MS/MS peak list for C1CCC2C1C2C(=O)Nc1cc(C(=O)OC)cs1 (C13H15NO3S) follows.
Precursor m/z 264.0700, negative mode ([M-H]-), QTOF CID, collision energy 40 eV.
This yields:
84.9760 6
95.9919 100
111.9866 6
114.9864 40
121.0166 4
123.9864 5
124.9943 17
155.0052 87
172.0768 9
204.0489 3
205.0571 5
264.0704 7
Ion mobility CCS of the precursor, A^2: 167.3
